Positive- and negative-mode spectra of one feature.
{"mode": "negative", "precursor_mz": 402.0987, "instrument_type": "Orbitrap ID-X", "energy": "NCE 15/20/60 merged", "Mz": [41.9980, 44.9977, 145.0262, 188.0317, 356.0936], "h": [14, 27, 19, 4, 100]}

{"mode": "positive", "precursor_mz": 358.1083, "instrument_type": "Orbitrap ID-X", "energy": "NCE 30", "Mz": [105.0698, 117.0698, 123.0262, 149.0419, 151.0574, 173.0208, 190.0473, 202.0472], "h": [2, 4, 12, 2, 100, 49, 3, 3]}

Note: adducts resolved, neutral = 357.1005 from 402.0987 as [M+HCOO]-; 357.1010 from 358.1083 as [M+H]+.
FORMULA: C17H18F3NO2S
FRAGMENTS: from the [M+HCOO]- precursor, 356.0936 C17H17F3NO2S-; 41.9980 CNO-
SMILES: O=C(NCCC(CCO)c1ccsc1)c1cccc(C(F)(F)F)c1
